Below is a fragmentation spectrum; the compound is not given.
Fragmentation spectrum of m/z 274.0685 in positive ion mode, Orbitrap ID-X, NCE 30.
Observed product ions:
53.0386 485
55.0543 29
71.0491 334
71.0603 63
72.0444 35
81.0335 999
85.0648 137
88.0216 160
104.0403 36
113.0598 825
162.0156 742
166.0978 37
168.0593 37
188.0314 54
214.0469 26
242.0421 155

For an [M+H]+ ion, the uncharged species has mass 274.0685 - 1.0073 = 273.0612 Da.
5 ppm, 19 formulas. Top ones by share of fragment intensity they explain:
C10H15N3O2S2 +2.4 ppm, 100%
C6H11F3N5O2P +3.6 ppm, 94%
C15H9F2NO2 +4.0 ppm, 92%
C8H17FNO4PS +4.5 ppm, 97%
Looks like C10H15N3O2S2 is the answer: fragments fit, +2.4 ppm, RDBE 5.
My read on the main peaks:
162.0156 C4H8N3S2+, loss of C6H8O2
113.0598 C6H9O2+, loss of C4H7N3S2
81.0335 C5H5O+, loss of C5H11N3OS2
71.0491 C4H7O+, loss of C6H9N3OS2
53.0386 C4H5+, loss of C6H11N3O2S2
Annotated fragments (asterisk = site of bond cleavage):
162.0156 *Sc1nnc(N(C)C)s1
113.0598 *C(C(=O)OC)C1CC1
81.0335 *C(=O)C(*)C1CC1
53.0386 *C(*)C1CC1
Note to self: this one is COC(=O)C(Sc1nnc(N(C)C)s1)C1CC1, C10H15N3O2S2.
